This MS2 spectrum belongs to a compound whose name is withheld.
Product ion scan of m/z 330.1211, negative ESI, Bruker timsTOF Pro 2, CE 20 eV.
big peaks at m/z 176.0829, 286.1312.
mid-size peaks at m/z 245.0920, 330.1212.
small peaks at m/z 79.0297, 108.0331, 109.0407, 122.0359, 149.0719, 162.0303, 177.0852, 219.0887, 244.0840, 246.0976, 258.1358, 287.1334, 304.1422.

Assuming [M-H]-, subtracting the adduct gives 330.1211 + 1.0073 = 331.1284 Da for the neutral.
With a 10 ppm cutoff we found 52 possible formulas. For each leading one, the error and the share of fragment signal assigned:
C15H17N5O4 +1.0 ppm, 96%
C15H25NO3S2 +2.4 ppm, 90%
C10H18ClN9O2 +3.6 ppm, 95%
C14H21NO8 +5.0 ppm, 91%
C14H20F2N3O2P +6.8 ppm, 95%
Tied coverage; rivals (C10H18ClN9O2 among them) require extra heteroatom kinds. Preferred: C15H17N5O4, +1.0 ppm, RDBE 10.
Main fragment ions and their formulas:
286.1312 C14H16N5O2-, loss of carbon dioxide (CO2)
258.1358 C13H16N5O-, loss of C2O3
244.0840 C11H10N5O2-, loss of C4H6O2
176.0829 C9H10N3O-, loss of C6H6N2O3
122.0359 C5H4N3O-, loss of C10H12N2O3
Substructures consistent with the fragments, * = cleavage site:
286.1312 *c1cnc(C(=O)NC(c2nc(C3CC3)no2)C(C)C)cn1
176.0829 *c1cnc(C(=O)NC(*)C(C)C)cn1
122.0359 *NC(=O)c1cnc(*)cn1
Formula C15H17N5O4 - structure CC(C)C(NC(=O)c1cnc(C(=O)O)cn1)c1nc(C2CC2)no1.
